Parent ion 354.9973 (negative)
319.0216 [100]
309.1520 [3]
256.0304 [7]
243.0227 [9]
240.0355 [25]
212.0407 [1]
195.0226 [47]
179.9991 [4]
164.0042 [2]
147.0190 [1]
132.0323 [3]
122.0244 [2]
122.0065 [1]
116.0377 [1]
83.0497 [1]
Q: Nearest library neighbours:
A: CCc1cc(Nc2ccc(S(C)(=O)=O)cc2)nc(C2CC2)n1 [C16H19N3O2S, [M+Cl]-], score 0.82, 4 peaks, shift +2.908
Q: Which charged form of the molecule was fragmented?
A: [M+Cl]-
Q: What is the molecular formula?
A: C14H12N2O3S2
Q: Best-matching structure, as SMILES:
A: CS(=O)(=O)c1ccc(Nc2nc(-c3ccoc3)cs2)cc1
Q: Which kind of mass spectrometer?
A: Orbitrap ID-X
Q: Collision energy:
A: NCE 15/20/60 merged
